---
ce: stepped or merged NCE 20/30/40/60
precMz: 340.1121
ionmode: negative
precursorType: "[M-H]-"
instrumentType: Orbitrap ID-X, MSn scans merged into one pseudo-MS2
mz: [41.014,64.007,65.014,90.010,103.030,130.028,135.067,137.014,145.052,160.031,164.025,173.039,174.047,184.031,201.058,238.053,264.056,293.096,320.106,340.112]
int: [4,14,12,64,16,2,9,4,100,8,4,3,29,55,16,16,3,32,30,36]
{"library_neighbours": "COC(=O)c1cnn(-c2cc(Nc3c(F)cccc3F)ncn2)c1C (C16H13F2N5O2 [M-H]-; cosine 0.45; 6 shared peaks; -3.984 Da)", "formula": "C16H13F2N7", "groups": "aniline nitrogen; nitrile; benzene ring; pyrazole; pyrimidine; aryl fluoride", "smiles": "c1(Nc2cc(-n3nc(CC)c(C#N)c3N)ncn2)c(F)cccc1F"}
